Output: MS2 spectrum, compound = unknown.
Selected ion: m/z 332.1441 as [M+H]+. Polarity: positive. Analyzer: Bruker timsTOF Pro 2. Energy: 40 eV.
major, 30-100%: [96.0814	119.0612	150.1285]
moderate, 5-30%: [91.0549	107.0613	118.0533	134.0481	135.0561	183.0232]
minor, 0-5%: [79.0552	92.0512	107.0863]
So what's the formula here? C17H21N3O2S
Best-matching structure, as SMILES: Cc1ncc(S(=O)(=O)N2CCCC3(CC=CCC3)C2)cc1C#N
